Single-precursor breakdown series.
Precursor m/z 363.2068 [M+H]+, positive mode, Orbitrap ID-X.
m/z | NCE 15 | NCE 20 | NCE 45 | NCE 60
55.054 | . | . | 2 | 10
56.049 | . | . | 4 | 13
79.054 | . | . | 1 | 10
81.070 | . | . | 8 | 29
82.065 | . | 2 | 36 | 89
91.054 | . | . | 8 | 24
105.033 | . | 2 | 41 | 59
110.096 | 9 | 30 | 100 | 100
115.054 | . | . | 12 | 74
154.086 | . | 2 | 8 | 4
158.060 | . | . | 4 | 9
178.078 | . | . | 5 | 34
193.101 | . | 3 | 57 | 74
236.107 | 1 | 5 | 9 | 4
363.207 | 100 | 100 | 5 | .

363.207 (C23H27N2O2+) is most intense at low collision energy but is overtaken by 110.096 (C7H12N+) at high collision energy.
Question: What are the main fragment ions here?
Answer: 193.101 C15H13+, 178.078 C14H10+, 115.054 C9H7+, 110.096 C7H12N+, 91.054 C7H7+, 82.065 C5H8N+, 81.070 C6H9+, 56.049 C3H6N+
Question: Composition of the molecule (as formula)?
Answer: C23H26N2O2
Question: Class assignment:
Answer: 1-phenyltetrahydroisoquinolines
Question: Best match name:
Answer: Solifenacin
Question: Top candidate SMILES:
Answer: O=C(OC1CN2CCC1CC2)N1CCc2ccccc2C1c1ccccc1
